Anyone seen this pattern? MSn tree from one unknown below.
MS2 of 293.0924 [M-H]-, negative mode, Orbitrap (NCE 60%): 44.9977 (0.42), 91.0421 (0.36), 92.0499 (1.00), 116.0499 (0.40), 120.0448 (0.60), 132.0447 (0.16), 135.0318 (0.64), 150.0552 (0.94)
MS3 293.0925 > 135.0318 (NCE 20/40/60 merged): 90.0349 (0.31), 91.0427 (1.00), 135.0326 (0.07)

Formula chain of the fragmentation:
C17H13N2O3- -(C10H8NO)-> C7H5NO2-
{"formula": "C17H14N2O3", "class": "Benzenoids / Benzene and substituted derivatives", "smiles": "COC(=O)c1ccccc1NC(=O)c1c[nH]c2ccccc12", "name": "Cephalandole B"}
